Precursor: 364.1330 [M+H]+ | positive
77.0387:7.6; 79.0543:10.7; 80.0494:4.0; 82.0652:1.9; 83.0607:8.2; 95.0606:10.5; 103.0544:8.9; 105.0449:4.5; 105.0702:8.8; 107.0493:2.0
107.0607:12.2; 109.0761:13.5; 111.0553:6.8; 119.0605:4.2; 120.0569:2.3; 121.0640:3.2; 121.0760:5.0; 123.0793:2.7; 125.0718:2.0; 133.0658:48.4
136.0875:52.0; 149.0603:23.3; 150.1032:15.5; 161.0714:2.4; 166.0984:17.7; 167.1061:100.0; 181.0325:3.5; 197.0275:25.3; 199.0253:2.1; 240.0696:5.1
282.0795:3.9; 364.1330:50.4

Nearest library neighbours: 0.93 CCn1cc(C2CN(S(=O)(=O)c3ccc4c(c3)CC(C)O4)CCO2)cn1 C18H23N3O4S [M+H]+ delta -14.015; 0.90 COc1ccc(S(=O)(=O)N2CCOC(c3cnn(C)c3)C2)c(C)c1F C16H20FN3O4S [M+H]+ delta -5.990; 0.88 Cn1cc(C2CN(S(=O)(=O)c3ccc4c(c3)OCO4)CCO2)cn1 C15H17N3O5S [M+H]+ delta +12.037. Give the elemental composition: C17H21N3O4S. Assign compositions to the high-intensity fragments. 197.0275 C9H9O3S+; 166.0984 C8H12N3O+; 150.1032 C8H12N3+; 136.0875 C7H10N3+; 133.0658 C9H9O+; 109.0761 C6H9N2+; 107.0607 C6H7N2+; 79.0543 C6H7+. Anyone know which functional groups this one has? sulfonamide; benzene ring; morpholine; pyrazole. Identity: 2-(1-methyl-1H-pyrazol-4-yl)-4-[(2-methyl-2,3-dihydro-1-benzofuran-5-yl)sulfonyl]morpholine. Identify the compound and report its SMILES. CC1Cc2cc(S(=O)(=O)N3CCOC(c4cnn(C)c4)C3)ccc2O1. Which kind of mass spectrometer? Bruker timsTOF Pro 2. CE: stepped 20/40/60 eV. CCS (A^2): 189.8.
